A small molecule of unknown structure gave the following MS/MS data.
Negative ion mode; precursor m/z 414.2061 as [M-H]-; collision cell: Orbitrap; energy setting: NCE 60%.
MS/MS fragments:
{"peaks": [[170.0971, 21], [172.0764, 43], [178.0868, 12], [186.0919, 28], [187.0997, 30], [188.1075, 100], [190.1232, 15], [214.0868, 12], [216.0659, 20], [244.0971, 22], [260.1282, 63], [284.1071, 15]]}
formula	C27H29NO3
smiles	CCOC(=O)C1=C(C)NC2=C(C(=O)CC(C)(C)C2)C1c1ccc(-c2ccccc2)cc1
name	ITD-1
